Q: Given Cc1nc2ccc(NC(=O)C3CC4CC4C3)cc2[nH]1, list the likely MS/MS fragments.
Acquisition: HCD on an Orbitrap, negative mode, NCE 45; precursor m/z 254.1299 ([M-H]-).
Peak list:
{"ms2": [[131.048, 3, "C7H5N3-"], [145.064, 100, "C8H7N3-"], [146.072, 88, "C8H8N3-"], [158.072, 7, "C9H8N3-"], [172.051, 11, "C9H6N3O-"], [200.082, 33, "C11H10N3O-"], [254.129, 74, "C15H16N3O-"]]}
